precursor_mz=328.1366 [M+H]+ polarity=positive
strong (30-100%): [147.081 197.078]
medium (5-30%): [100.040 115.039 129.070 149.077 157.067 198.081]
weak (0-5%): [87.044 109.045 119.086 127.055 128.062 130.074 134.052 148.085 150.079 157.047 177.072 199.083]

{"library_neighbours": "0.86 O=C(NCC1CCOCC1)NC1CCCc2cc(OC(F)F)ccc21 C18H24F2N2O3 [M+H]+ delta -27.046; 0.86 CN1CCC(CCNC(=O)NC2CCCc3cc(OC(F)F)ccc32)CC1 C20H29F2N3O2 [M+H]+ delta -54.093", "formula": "C16H19F2NO4", "precursor_ion": "C16H20F2NO4+", "smiles": "C(=O)(CCC(=O)NC1CCCc2cc(OC(F)F)ccc21)OC", "instrument": "Bruker timsTOF Pro 2", "collision_energy": "40 eV", "ccs": "178.6"}
